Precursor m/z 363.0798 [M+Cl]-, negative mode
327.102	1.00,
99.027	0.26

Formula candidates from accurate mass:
C15H16N6OS (-0.7 ppm), C13H26FO2PS2 (+2.5 ppm), C9H19Cl2FN8 (+3.1 ppm); 34 CHNOPSFCl formulas within 5 ppm
Q: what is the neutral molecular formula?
C15H16N6OS
Structure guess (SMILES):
Cc1cc(C(=O)NC2CN(c3ncnc4ccsc34)C2)n(C)n1
Which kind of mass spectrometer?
Orbitrap ID-X
Which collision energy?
NCE 15
